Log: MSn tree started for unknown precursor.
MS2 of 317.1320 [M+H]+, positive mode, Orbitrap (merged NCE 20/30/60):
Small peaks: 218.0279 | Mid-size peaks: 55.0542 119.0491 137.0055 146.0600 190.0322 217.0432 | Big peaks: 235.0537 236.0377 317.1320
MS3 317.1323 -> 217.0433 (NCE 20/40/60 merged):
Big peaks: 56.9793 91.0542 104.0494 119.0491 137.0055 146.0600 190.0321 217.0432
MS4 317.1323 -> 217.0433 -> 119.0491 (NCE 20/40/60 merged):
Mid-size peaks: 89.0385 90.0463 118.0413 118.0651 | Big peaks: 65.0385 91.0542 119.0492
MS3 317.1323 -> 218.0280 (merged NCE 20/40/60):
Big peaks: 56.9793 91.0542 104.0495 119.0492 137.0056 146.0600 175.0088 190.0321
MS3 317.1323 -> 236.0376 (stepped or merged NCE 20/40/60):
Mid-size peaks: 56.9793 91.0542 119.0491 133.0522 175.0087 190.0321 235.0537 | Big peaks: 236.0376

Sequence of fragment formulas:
C17H21N2O2S+ -(C6H12O)-> C11H9N2OS+
C17H21N2O2S+ -(C6H13N)-> C11H8NO2S+
Which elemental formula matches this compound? C17H20N2O2S
Annotated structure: COc1ccccc1-c1nc(C(=O)NC2CCCCC2)cs1
What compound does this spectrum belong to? N-cyclohexyl-2-(2-methoxyphenyl)-1,3-thiazole-4-carboxamide
